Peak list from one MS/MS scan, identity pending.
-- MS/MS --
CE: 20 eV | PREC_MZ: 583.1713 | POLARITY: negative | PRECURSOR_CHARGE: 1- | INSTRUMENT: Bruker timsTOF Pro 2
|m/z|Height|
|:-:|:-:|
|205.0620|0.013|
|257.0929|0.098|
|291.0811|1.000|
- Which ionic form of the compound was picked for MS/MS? [2M-H]-
- what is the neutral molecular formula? C14H16N2O3S
- Annotated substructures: amide; phenol; benzene ring; thiazole
- Deduced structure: C(=O)(c1cc(O)cc(O)c1)N(C)Cc1ncc(CC)s1
- Name: N-[(5-ethyl-1,3-thiazol-2-yl)methyl]-3,5-dihydroxy-N-methylbenzamide
